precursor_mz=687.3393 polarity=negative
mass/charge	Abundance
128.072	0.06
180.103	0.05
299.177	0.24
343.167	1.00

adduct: [2M-H]-
neutral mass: 344.1736
formula: C19H24N2O4
smiles: CN1C(=O)CCC(C(=O)N2CCCC(C(=O)O)C2)C1c1ccccc1
instrument: Bruker timsTOF Pro 2
collision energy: 20/40/60 eV combined
ccs: 253.8
